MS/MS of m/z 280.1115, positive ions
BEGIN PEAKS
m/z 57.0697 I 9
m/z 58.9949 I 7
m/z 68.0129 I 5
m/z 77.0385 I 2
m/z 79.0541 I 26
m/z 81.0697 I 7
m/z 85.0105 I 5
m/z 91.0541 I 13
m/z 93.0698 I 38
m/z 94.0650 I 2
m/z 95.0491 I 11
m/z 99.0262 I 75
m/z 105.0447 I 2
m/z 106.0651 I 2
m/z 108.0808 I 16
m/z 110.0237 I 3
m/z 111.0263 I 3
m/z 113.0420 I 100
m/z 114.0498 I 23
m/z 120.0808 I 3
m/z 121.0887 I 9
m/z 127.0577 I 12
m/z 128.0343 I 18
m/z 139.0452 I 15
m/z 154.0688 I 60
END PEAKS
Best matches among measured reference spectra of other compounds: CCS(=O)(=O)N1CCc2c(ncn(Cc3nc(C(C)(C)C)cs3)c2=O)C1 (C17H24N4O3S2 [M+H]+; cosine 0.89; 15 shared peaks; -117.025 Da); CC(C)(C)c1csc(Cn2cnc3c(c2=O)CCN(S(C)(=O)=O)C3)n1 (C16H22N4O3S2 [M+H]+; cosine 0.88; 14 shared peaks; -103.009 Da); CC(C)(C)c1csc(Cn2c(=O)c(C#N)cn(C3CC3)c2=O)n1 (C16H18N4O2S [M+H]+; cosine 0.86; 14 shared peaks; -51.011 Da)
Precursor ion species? [M+H]+
Neutral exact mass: 279.1041
Which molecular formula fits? C13H17N3O2S
Annotate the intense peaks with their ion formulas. 154.0688 C8H12NS+, 139.0452 C7H9NS+, 57.0697 C4H9+
What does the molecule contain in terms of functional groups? amide, thiazole
Which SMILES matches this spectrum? Cc1ocnc1C(=O)NCc1nc(C(C)(C)C)cs1
MS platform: Orbitrap ID-X
Energy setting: NCE 60%
